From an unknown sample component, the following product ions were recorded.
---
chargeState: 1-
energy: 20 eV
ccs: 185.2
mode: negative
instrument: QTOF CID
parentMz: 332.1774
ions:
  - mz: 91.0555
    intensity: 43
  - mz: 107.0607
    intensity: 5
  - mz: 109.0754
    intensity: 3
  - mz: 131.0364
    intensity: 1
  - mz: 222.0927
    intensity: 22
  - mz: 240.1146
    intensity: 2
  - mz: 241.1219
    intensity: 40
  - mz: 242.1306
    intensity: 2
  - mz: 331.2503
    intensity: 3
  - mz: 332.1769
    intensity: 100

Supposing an [M-H]- ion, M works out to 332.1774 + 1.0073 = 333.1847 Da.
Entry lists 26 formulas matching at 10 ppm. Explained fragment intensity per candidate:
C21H23N3O +1.7 ppm, 94%
C16H23F4N3 +5.6 ppm, 94%
C14H20FN9 +6.3 ppm, 94%
The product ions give C21H23N3O and C16H23F4N3 the same support; formula: C21H23N3O (+1.7 ppm, RDBE 12).
Product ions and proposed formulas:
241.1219 C14H15N3O-, loss of C7H7
222.0927 C15H12NO-, loss of C6H10N2
107.0607 C6H7N2-, loss of C15H15NO
91.0555 C7H7-, loss of C14H15N3O
The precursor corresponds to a C21H23N3O species with structure N#CC1CCN(C(=O)NC(Cc2ccccc2)c2ccccc2)CC1.
